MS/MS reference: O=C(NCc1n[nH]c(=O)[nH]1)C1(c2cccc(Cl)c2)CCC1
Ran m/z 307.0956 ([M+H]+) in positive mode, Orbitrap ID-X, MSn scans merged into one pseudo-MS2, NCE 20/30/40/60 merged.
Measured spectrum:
above 30% of base peak: [115.054 [C9H7+],125.015 [C7H6Cl+],128.062 [C10H8+],129.070 [C10H9+],130.078 [C10H10+],165.047 [C10H10Cl+]]
5-30%: [78.046 [C6H6+],89.038 [C7H5+],99.000,102.046 [C8H6+],137.015 [C8H6Cl+],307.096 [C14H16ClN4O2+]]
below 5%: [75.023 [C6H3+],90.046 [C7H6+],126.046,127.054 [C10H7+]]
